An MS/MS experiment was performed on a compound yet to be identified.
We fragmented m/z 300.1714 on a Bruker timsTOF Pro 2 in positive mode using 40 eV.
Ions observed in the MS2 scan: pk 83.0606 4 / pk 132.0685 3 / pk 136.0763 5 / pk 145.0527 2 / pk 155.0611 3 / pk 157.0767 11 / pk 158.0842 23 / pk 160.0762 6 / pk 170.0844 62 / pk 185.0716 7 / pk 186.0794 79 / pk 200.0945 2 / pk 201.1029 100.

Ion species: [M+H]+. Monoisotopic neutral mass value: 299.1634. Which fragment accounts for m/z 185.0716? C11H9N2O+. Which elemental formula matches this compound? C17H21N3O2. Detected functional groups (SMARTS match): amide; methoxy; benzene ring; imidazole. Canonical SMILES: C=CCCC(=O)NC(c1ccc(OC)cc1)c1nccn1C.
